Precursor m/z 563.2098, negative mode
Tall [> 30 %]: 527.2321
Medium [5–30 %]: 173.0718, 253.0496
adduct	[M+Cl]-
candidate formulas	C31H36F3O2P (-0.2 ppm), C27H36N4O5S (-0.5 ppm), C19H35ClF6N6O2 (-1.9 ppm), C25H41N2O6PS (-3.6 ppm); 170 CHNOPSFCl formulas within 5 ppm
formula	C27H36N4O5S
neutral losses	ClH (hydrogen chloride) to 527.2321
rdbe	12
smiles	CCS(=O)(=O)N1CCC(C(C)n2c(C)c(C(=O)NCc3c(OC)cc(C)[nH]c3=O)c3ccccc32)CC1
instrument	Orbitrap ID-X
collision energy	NCE 15/20/60 merged
